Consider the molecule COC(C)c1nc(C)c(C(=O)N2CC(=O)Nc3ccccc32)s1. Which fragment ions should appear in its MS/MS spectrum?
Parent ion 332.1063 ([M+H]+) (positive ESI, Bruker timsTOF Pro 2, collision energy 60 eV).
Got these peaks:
strong (>30%): 119.061 84.003 125.030 131.063 169.077 147.056
medium (5-30%): 197.071 163.033 70.996 191.028 124.022 117.058 92.050 143.067 115.055 225.067 159.056 159.069 126.037 142.065
